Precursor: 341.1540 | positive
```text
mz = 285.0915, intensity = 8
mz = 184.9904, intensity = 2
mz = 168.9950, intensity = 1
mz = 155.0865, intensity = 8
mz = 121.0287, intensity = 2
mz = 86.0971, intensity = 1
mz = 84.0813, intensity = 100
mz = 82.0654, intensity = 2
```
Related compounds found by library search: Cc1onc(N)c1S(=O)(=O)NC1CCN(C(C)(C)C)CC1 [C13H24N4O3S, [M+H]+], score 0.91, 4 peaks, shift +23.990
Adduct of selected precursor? [M+H]+
What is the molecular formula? C16H24N2O4S
Write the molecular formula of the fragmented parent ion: C16H25N2O4S+
Main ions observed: 285.0915 C12H17N2O4S+; 84.0813 C5H10N+
Which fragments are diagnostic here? 84.0813 = tetrahydropyridinium (piperidine type)
Annotated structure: CC(C)(C)N1CCC(NS(=O)(=O)c2ccc3c(c2)OCO3)CC1
Instrument: Bruker timsTOF Pro 2
Which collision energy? 40 eV
CCS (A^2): 176.9
